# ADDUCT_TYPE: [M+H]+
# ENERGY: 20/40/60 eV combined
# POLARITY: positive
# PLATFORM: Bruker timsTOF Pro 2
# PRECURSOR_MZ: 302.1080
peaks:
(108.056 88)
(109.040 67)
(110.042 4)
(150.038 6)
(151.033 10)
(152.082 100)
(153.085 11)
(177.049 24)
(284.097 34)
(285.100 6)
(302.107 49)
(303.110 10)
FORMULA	C14H15N5OS
SMILES	Cc1cc(C(=O)NCCNc2nc3ccccc3s2)[nH]n1
